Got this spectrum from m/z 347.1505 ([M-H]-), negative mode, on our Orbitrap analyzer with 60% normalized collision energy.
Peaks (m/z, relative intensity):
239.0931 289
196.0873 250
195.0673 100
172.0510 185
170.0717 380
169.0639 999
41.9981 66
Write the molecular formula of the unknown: C20H20N4O2
Canonical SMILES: c1cnc(Nc2ccc(C(=O)NC(C)C(O)c3ccccc3)cc2)nc1
